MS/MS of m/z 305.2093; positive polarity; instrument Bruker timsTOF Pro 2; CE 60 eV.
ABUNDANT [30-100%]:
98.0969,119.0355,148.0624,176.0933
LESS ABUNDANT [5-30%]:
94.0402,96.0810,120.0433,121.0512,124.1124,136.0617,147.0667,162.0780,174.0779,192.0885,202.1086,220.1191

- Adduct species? [M+H]+
- What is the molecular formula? C15H24N6O
- Resolved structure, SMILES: CCn1cnc2c(NCC(O)CN3CCCCC3)ncnc21
